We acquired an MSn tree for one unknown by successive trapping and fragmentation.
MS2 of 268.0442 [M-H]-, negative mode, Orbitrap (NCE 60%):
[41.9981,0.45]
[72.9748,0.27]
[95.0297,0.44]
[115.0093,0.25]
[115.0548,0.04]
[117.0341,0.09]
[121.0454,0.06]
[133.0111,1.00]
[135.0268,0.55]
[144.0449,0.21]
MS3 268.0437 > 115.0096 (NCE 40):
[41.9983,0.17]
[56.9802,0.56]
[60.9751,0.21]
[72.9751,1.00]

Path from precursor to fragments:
C12H11FNO3S- -(C8H6FO2)-> C4H5NOS-
1. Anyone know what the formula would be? C12H12FNO3S
2. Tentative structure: O=C(O)C1CSC(Cc2ccccc2F)C(=O)N1
